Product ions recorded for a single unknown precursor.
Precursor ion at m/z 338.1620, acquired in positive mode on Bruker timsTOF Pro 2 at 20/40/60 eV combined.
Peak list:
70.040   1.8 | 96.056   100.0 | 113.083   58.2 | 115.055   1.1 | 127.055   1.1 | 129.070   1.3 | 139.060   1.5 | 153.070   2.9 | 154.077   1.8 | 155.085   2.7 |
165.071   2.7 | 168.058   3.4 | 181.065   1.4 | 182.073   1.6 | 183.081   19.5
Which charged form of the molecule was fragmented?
[M+H]+
Which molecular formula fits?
C18H19N5O2
Detected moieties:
urea, benzene ring
Suggested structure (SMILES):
c1nc(C(C)NC(=O)NCc2cccc(Oc3ccccc3)c2)n[nH]1
